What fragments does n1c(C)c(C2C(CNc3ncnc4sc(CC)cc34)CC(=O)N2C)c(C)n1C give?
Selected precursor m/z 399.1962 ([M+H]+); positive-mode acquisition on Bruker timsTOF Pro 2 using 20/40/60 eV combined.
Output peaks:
m/z	Height
110.061	100
192.060	98
208.145	61
289.112	38
399.198	22
220.145	16
149.108	15
163.033	14
177.036	11
180.060	8
189.103	6
82.066	5
161.108	5
150.025	5
123.092	3
258.070	3
177.103	3
135.092	3
165.049	2
111.092	2
Ion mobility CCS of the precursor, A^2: 195.1
